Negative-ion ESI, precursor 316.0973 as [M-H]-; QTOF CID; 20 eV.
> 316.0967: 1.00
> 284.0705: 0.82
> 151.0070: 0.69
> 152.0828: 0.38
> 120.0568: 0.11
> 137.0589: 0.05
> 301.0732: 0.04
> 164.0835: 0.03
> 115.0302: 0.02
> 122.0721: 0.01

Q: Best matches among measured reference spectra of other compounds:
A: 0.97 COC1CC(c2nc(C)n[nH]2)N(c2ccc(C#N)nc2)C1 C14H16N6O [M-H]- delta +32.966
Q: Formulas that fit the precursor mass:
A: C15H16ClN5O (+0.8 ppm), C11H17FN5O3P (-2.3 ppm), C13H21ClN3O2P (-4.5 ppm), C16H19N3S2 (+8.0 ppm); 56 CHNOPSFCl formulas within 10 ppm
Q: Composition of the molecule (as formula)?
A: C15H16ClN5O
Q: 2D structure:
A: COC1CC(c2nc(C)n[nH]2)N(c2ccc(C#N)c(Cl)c2)C1
Q: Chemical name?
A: 2-chloro-4-[(2S,4R)-4-methoxy-2-(3-methyl-1H-1,2,4-triazol-5-yl)pyrrolidin-1-yl]benzonitrile
